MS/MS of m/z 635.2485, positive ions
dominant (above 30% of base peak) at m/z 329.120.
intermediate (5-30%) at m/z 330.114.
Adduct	[2M+Na]+
Formula	C15H16F2N4O
Instrument	Bruker timsTOF Pro 2
Collision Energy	60 eV
Ccs	241.0
